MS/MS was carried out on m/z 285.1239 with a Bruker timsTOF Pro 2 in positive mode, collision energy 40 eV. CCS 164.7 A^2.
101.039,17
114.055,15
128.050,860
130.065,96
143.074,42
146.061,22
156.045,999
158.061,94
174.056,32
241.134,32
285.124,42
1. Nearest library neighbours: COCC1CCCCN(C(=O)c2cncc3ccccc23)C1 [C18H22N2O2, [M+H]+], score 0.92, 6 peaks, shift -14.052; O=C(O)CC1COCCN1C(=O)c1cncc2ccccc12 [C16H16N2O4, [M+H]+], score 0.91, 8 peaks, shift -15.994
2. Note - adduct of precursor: [M+H]+
3. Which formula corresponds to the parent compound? C16H16N2O3
4. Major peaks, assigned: 156.045 C10H6NO+, 130.065 C9H8N+, 128.050 C9H6N+
5. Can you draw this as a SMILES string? O=C(O)CC1CCCN1C(=O)c1cncc2ccccc12
